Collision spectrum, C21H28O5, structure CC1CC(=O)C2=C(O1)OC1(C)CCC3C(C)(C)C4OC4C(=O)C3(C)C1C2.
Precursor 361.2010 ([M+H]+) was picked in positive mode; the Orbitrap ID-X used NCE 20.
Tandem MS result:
strong (>30%): 203.1431 361.2006
medium (5-30%): 141.0546 173.1328 185.1326 215.1433 325.1796 343.1902
